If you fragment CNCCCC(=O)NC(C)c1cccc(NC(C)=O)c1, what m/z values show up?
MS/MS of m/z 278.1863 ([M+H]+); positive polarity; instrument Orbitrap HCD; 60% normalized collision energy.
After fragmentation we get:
41.038  21 "C3H5+"
43.018  28 "C2H3O+"
43.054  22 "C3H7+"
44.013  61 "CH2NO+"
69.033  93 "C4H5O+"
86.060  394 "C4H8NO+"
93.070  22
100.075  133 "C5H10NO+"
103.054  41 "C8H7+"
120.080  999 "C8H10N+"
144.080  34 "C10H10N+"
162.091  73 "C10H12NO+"
